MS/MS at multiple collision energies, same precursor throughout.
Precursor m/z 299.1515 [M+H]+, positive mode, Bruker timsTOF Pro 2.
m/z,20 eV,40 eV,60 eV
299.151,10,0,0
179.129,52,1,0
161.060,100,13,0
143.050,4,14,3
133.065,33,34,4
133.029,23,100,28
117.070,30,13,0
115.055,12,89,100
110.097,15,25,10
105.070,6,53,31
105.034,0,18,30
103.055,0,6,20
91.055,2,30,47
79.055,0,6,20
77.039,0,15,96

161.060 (C10H9O2+) dominates at low energy and 115.055 (C9H7+) at high energy.
FRAGMENTS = 161.060 C10H9O2+, 143.050 C10H7O+, 133.065 C9H9O+, 133.029 C8H5O2+, 117.070 C9H9+, 115.055 C9H7+, 105.070 C8H9+, 105.034 C7H5O+
FORMULA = C16H18N4O2
SMILES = O=C(c1ccccc1OC1CC1)N1CCC(n2cncn2)C1
